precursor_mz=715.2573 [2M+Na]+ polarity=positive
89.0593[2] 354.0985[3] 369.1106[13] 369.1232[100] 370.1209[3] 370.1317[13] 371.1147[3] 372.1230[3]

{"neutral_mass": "346.1351", "formula": "C18H22N2O3S", "name": "N-[1-(2,5-dimethoxyphenyl)ethyl]-2-(pyridin-2-ylsulfanyl)propanamide", "smiles": "c1cccnc1SC(C)C(=O)NC(C)c1cc(OC)ccc1OC", "instrument": "Bruker timsTOF Pro 2", "collision_energy": "40 eV", "ccs": "258.4"}
